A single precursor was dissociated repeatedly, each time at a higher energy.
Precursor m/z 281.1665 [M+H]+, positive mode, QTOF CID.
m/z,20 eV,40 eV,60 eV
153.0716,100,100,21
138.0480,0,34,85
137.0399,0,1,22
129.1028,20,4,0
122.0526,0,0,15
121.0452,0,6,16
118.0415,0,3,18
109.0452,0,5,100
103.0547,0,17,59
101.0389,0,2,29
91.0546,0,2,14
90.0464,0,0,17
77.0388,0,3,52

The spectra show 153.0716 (C9H10FO+) as the strongest signal at low energy, with 109.0452 (C7H6F+) taking its place at high energy.
fragments: 153.0716 C9H10FO+, 138.0480 C8H7FO+, 137.0399 C8H6FO+, 129.1028 C6H13N2O+, 122.0526 C8H7F+, 121.0452 C8H6F+, 118.0415 C8H6O+, 109.0452 C7H6F+
formula: C15H21FN2O2
name: 3-cyclopentyl-1-[1-(3-fluoro-4-methoxyphenyl)ethyl]urea
smiles: COc1ccc(C(C)NC(=O)NC2CCCC2)cc1F
